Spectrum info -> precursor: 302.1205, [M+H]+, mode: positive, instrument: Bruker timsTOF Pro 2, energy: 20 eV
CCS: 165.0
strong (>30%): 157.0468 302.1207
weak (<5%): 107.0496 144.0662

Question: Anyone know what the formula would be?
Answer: C14H17F2NO4
Question: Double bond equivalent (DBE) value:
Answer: 6
Question: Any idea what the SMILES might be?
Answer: COC(=O)C1CC(O)CN1Cc1ccc(OC(F)F)cc1
